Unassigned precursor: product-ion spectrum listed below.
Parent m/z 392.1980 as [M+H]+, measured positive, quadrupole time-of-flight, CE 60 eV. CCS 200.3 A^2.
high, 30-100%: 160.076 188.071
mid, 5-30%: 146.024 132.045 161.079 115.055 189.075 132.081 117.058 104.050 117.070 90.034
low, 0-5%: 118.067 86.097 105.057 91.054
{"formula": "C23H25N3O3", "groups": "amide, lactam, benzene ring", "smiles": "O=C(Nc1ccccc1C(=O)NC1CCCC1)c1cccc(N2CCCC2=O)c1"}
